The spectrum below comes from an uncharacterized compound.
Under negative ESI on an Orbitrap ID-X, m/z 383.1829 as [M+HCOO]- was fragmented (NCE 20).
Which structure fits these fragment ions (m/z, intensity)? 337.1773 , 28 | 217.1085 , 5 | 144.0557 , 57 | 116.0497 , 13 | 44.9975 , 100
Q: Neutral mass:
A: 338.1855
Q: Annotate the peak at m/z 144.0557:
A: C8H6N3-
Q: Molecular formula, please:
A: C18H22N6O
Q: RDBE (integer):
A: 11
Q: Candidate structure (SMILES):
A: Cc1c(C(=O)NCCn2cc(-c3ccccc3)nn2)cnn1C(C)C
